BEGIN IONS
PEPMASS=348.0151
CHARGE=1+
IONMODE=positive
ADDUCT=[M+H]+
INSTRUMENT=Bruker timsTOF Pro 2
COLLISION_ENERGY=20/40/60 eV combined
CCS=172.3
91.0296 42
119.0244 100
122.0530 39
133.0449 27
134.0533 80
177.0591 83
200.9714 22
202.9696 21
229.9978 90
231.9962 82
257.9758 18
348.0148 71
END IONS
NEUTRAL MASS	347.0070
FORMULA	C15H11BrFN3O
FRAGMENTS	229.9978 C9H10BrFN+; 177.0591 C10H8FNO+; 134.0533 C9H7F+; 119.0244 C6H3N2O+; 91.0296 C5H3N2+
RDBE	11
SMILES	C(#N)c1ccc(C(=O)N2CCc3c(Br)ccc(F)c3C2)[nH]1
